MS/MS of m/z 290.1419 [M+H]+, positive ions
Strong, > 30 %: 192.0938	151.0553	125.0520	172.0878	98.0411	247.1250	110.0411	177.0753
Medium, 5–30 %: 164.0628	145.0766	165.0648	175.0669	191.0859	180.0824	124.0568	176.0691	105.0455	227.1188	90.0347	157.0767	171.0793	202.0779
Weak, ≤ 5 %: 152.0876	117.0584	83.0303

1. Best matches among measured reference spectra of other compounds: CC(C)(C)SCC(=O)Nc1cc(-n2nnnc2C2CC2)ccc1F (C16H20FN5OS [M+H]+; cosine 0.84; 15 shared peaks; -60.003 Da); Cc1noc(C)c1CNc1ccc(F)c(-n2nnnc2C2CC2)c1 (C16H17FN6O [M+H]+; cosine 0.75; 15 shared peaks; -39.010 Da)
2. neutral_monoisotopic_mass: 289.1339
3. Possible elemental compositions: C11H17F2N5O2 (-1.4 ppm), C6H18ClF2N9 (+1.5 ppm), C14H16FN5O (+2.5 ppm), C10H21F2NO6 (+3.2 ppm), C13H20FNO5 (+7.2 ppm); 20 CHNOPSFCl formulas within 10 ppm
4. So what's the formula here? C14H16FN5O
5. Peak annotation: 180.0824 C10H11FNO+; 151.0553 C9H8FO+; 110.0411 C6H5FN+
6. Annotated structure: CC(C)C(=O)Nc1cc(-n2nnnc2C2CC2)ccc1F
7. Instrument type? Bruker timsTOF Pro 2
8. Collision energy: 40 eV
9. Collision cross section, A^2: 169.8
